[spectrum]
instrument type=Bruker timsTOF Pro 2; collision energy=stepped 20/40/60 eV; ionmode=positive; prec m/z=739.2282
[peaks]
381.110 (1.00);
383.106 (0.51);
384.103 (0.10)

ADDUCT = [2M+Na]+
FORMULA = C18H19ClN4O2
